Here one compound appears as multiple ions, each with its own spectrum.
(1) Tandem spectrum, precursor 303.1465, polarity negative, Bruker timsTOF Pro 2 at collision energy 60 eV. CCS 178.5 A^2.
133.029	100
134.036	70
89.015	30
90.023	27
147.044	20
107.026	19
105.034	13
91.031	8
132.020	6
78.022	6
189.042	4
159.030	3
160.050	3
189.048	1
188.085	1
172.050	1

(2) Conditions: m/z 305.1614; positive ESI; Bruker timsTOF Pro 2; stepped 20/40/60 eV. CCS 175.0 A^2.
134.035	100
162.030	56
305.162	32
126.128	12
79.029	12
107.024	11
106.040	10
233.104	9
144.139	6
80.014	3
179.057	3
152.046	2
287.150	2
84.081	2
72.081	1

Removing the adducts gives 304.1538 from 303.1465 as [M-H]-; 304.1541 from 305.1614 as [M+H]+.
FORMULA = C15H20N4O3
FRAGMENTS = from the [M+H]+ precursor, 233.104 C11H13N4O2+, 162.030 C7H4N3O2+, 134.035 C6H4N3O+, 126.128 C8H16N+, 106.040 C5H4N3+
SMILES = CCC1CN(C(=O)c2ccc3[nH]c(=O)[nH]c3n2)CC(CC)O1
